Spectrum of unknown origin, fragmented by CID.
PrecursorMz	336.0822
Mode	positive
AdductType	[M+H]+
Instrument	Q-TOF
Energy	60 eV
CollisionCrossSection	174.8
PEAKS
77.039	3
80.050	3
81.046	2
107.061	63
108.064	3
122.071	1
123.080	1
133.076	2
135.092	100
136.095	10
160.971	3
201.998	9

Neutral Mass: 335.0746
Precursor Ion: C14H19BrN5+
Formula: C14H18BrN5
Groups: aniline nitrogen; pyrazole; pyrimidine; aryl bromide
Smiles: Cc1nc(C)c(Br)c(NCc2cnn3c2CCCC3)n1
